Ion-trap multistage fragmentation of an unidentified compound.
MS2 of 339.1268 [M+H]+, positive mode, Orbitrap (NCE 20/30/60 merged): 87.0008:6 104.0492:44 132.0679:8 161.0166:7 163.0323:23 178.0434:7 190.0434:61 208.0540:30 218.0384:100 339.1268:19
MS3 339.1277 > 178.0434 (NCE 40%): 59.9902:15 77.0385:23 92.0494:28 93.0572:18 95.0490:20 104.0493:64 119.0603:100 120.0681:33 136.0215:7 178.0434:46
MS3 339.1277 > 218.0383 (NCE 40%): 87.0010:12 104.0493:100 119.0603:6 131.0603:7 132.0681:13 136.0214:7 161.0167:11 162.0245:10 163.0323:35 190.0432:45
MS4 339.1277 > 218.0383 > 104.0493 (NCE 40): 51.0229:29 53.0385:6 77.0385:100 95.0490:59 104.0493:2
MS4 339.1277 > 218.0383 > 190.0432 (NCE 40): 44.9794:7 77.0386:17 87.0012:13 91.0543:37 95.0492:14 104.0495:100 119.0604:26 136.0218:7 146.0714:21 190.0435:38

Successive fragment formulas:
C18H19N4OS+ -(C10H11NO)-> C8H8N3S+
C18H19N4OS+ -(C8H11N)-> C10H8N3OS+ -(C3H2N2OS)-> C7H6N+
C18H19N4OS+ -(C8H11N)-> C10H8N3OS+ -(CO)-> C9H8N3S+
1. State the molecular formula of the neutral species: C18H18N4OS
2. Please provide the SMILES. CCc1cccc(NC(=O)CSc2ncnn2-c2ccccc2)c1
3. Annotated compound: N-(3-ethylphenyl)-2-[(1-phenyl-1H-1,2,4-triazol-5-yl)sulfanyl]acetamide
